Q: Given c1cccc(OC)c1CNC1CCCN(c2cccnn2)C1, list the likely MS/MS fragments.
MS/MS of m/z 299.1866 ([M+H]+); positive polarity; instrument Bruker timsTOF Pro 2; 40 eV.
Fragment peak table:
strong (>30%): 91.055 121.065
medium (5-30%): 93.070 108.056 134.072 162.103
weak (<5%): 77.039 120.056
